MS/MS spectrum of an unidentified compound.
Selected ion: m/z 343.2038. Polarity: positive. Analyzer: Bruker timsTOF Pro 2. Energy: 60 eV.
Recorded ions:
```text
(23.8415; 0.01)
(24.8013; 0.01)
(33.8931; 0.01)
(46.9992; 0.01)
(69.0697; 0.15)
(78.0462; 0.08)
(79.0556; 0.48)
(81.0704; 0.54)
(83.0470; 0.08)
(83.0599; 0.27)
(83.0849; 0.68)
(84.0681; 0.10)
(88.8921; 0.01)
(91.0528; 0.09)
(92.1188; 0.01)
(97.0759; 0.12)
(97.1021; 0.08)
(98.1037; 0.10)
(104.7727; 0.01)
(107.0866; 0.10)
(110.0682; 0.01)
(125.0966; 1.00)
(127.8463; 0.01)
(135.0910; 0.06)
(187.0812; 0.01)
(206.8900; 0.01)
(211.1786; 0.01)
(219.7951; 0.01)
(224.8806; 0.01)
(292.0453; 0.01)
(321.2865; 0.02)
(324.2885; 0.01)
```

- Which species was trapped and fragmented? [M+H]+
- Chemical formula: C17H30N2O3S
- Identify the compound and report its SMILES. CCCCC1(C(=O)N2CCN(C3CCS(=O)(=O)CC3)CC2)CC1
